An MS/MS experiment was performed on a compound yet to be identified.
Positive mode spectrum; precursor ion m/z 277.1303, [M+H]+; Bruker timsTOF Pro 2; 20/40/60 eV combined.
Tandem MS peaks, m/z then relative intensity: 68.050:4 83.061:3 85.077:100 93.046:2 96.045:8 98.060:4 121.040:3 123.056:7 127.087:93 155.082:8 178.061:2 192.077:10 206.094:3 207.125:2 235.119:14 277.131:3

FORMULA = C13H16N4O3
SMILES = CC(=O)N1CCC(N)(c2nc(-c3ccc(C)o3)no2)C1
